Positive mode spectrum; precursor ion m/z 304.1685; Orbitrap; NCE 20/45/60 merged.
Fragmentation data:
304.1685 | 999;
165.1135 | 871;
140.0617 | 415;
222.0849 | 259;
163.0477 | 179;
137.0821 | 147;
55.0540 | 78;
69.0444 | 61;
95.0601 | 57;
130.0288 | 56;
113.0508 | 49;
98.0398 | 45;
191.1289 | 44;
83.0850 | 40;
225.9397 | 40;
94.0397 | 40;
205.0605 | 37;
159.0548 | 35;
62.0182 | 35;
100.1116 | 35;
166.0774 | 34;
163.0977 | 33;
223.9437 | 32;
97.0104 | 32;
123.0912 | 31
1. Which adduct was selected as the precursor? [M+H]+
2. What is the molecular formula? C14H18FN7
3. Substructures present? aniline nitrogen, piperazine, pyrimidine, aryl fluoride
4. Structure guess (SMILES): CCNc1ccnc(N2CCN(c3ncc(F)cn3)CC2)n1
